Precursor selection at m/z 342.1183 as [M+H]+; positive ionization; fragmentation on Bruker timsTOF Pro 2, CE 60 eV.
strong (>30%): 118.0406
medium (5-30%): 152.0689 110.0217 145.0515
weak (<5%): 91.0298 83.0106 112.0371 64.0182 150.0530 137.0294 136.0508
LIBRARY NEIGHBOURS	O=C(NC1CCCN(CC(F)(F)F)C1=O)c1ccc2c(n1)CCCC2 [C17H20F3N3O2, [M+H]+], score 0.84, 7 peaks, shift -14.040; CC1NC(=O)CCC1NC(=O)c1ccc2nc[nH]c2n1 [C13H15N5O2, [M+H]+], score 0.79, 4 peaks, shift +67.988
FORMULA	C14H14F3N5O2
FRAGMENTS	152.0689 C6H9F3N+, 110.0217 C3H3F3N+
SMILES	O=C(NC1CCCN(CC(F)(F)F)C1=O)c1ccc2nc[nH]c2n1
